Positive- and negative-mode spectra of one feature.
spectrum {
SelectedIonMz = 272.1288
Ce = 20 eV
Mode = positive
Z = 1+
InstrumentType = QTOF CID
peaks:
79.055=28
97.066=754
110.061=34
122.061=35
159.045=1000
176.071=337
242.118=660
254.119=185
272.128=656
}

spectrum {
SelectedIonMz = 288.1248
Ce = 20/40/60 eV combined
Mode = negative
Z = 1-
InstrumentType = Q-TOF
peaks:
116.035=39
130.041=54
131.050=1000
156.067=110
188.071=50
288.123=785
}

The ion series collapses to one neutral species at 289.1321 from 272.1288 as [M+H-H2O]+; 289.1321 from 288.1248 as [M-H]-.
{"formula": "C16H19NO4", "fragments": "from the [M-H]- precursor, 188.071 C11H10NO2-; 156.067 C7H10NO3-; 131.050 C9H7O-; 130.041 C9H6O-", "smiles": "Cc1ccc2oc(C(=O)NCC3(O)CCOCC3)cc2c1"}
